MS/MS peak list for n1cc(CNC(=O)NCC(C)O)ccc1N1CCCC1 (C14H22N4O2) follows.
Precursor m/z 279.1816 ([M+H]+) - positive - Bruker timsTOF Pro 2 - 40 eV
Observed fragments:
106.065:0.02 | 133.077:0.06 = C8H9N2+ | 149.108:0.06 = C9H13N2+ | 150.067:0.03 = C7H8N3O+ | 161.108:0.47 = C10H13N2+
162.067:0.33 = C8H8N3O+ | 176.119:0.02 = C10H14N3+ | 178.135:0.06 = C10H16N3+ | 202.098:0.24 = C11H12N3O+ | 204.114:1.00 = C11H14N3O+
Ion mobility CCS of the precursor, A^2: 172.4
